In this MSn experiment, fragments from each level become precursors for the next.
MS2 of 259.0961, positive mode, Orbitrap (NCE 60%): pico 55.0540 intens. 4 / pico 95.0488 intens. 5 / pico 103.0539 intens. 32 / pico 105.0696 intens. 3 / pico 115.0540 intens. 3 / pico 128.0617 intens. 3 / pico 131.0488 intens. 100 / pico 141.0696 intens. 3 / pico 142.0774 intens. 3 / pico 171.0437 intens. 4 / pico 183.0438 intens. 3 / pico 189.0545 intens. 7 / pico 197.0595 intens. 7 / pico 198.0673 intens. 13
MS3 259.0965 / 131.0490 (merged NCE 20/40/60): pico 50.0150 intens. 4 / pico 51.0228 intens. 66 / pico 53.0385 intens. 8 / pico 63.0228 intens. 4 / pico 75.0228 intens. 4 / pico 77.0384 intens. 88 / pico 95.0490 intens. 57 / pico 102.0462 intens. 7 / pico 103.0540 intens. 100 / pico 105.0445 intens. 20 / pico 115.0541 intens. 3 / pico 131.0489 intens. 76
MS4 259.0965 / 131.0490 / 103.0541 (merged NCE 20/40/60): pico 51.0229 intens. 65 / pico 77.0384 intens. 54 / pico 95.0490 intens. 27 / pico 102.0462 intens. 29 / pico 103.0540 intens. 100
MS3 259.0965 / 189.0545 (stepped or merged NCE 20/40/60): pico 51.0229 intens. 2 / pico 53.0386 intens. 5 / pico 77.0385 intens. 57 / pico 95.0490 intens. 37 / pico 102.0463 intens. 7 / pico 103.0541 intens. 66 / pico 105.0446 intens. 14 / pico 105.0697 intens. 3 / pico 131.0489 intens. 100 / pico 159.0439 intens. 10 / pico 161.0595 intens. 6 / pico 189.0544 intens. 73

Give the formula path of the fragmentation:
C15H15O4+, minus C6H8O3 gives C9H7O+, minus CO gives C8H7+
C15H15O4+, minus C4H6O gives C11H9O3+
ADDUCT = [M+H]+
FORMULA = C15H14O4
SMILES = C=C(C)C(=O)Cc1c(OC)ccc2ccc(=O)oc12
NAME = Murrayone
REPORTED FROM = Murraya gleniei, Murraya paniculata, Murraya exotica
